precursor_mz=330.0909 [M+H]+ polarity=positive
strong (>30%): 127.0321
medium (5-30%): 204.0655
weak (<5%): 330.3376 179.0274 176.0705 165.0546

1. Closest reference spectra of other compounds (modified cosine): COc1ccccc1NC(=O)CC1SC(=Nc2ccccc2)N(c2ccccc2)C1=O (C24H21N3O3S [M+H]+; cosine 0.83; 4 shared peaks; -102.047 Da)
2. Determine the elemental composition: C16H15N3O3S
3. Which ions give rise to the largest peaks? 204.0655 C11H10NO3+; 127.0321 C5H7N2S+
4. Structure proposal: N1(c2ccc(OC)cc2)C(=O)CC(Sc2nccc(C)n2)C1=O
5. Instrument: Orbitrap ID-X
6. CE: 30% (normalized)
